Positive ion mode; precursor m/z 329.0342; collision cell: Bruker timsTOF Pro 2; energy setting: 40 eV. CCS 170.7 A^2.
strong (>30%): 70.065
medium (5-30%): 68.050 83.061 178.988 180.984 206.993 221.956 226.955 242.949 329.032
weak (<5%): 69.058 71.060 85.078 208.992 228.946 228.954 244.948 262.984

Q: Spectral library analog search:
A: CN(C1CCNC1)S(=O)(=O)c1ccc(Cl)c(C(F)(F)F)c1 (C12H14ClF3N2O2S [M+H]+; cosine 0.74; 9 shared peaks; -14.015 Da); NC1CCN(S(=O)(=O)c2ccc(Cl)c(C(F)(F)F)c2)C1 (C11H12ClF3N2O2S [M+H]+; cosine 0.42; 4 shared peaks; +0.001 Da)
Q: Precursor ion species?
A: [M+H]+
Q: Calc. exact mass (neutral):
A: 328.0260
Q: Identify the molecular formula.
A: C11H12ClF3N2O2S
Q: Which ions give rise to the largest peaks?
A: 242.949 C7H3ClF3O2S+, 226.955 C7H3ClF3OS+, 83.061 C4H7N2+, 70.065 C4H8N+, 68.050 C4H6N+
Q: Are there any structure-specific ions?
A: 70.065 = pyrrolinium (proline/pyrrolidine immonium)
Q: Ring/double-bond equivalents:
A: 5
Q: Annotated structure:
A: O=S(=O)(NC1CCNC1)c1ccc(Cl)c(C(F)(F)F)c1
Q: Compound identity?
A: 4-chloro-N-(pyrrolidin-3-yl)-3-(trifluoromethyl)benzene-1-sulfonamide
